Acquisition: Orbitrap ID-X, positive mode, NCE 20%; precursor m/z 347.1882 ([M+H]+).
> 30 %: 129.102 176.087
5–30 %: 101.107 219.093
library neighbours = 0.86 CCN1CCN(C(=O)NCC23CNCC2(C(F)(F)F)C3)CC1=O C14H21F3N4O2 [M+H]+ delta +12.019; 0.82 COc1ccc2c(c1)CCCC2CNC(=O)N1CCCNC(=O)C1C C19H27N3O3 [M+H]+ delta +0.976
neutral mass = 346.1805
formula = C18H23FN4O2
smiles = N1(C)C(=O)CN(C(=O)NCCc2cn(C)c3cc(F)ccc23)CC1C
